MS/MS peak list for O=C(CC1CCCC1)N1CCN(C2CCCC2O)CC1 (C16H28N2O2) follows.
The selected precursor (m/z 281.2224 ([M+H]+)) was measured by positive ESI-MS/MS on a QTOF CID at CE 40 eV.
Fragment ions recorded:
Product m/z	height	ion
67.0544	5	C5H7+
83.0858	38	C6H11+
85.0760	6	C4H9N2+
87.0918	31	C4H11N2+
110.0969	8	C7H12N+
125.1086	4	C7H13N2+
128.1075	12	C7H14NO+
153.1390	28	C9H17N2+
154.1232	7	C9H16NO+
169.1344	6	C9H17N2O+
171.1498	100	C9H19N2O+
180.1387	10	C11H18NO+
238.1800	4	C14H24NO2+
Collision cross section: 176.3
